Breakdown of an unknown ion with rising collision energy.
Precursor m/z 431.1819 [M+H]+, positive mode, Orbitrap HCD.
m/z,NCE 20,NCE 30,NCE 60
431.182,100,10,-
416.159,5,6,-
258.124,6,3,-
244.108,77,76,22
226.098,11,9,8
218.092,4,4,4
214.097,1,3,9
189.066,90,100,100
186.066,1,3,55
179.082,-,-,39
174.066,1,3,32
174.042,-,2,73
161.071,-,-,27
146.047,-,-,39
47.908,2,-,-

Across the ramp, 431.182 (C23H23N6O3+) is the base peak at the low end and 189.066 (C10H9N2O2+) at the high end.
{"formula": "C23H22N6O3", "smiles": "C1(Cn2nc(-c3cccnc3)ccc2=O)CN(C(=O)c2ccc3c(OC)n(C)nc3c2)C1"}
